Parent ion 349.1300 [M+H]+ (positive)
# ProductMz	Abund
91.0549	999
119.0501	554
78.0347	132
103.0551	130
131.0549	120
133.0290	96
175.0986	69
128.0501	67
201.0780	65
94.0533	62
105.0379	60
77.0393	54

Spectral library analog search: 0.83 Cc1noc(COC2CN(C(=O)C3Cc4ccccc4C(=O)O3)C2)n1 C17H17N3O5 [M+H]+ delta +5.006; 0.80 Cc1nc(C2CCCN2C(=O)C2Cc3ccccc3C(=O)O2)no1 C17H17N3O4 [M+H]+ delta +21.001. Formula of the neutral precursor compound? C19H16N4O3. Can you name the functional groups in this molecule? lactone; amide; benzene ring; pyridine; pyrazole. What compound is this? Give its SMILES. Cc1cc(NC(=O)C2Cc3ccccc3C(=O)O2)n(-c2ccccn2)n1. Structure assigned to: N-[3-methyl-1-(pyridin-2-yl)-1H-pyrazol-5-yl]-1-oxo-3,4-dihydro-1H-2-benzopyran-3-carboxamide. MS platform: Bruker timsTOF Pro 2. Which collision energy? 60 eV. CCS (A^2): 180.2.
